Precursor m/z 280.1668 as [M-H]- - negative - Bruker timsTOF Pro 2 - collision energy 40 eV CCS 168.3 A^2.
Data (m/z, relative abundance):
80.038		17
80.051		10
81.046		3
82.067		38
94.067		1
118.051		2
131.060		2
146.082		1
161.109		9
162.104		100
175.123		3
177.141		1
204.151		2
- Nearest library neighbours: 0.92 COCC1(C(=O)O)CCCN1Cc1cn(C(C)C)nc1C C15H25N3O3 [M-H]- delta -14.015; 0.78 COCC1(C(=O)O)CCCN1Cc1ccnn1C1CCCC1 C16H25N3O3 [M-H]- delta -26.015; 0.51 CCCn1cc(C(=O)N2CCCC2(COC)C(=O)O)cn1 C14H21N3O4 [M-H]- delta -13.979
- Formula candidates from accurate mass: C14H23N3O3 (+0.5 ppm), C12H25F2N3S (+1.2 ppm), C11H24FN3O4 (-3.6 ppm), C12H28NO4P (-5.4 ppm), C12H22F3N3O (+9.2 ppm); 11 CHNOPSFCl formulas within 10 ppm
- Which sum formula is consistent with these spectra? C14H23N3O3
- Annotate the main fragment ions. 162.104 C9H12N3-; 82.067 C5H8N-; 80.038 C4H4N2-
- Resolved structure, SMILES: N1(Cc2cnn(C(C)C)c2)CCCC1(COC)C(=O)O
